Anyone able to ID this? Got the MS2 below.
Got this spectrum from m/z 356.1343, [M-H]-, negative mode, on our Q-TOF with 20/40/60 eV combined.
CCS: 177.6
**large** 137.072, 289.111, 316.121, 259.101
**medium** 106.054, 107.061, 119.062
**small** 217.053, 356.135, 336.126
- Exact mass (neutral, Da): 357.1413
- Calculated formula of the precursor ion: C15H17F3N5O2-
- Dominant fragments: 316.121 C15H15FN5O2-, 137.072 C7H9N2O-, 119.062 C7H7N2-, 107.061 C6H7N2-
- What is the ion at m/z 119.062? C7H7N2-
- Assign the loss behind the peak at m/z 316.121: F2H2
- Elemental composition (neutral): C15H18F3N5O2
- Double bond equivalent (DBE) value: 8
- What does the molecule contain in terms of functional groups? amide; pyrazole; trifluoromethyl
- SMILES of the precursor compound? Cc1nn(CC(F)(F)F)cc1C(=O)NCC1CCOC1c1cn[nH]c1
- Record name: 3-methyl-N-{[(2S,3R)-2-(1H-pyrazol-4-yl)oxolan-3-yl]methyl}-1-(2,2,2-trifluoroethyl)-1H-pyrazole-4-carboxamide
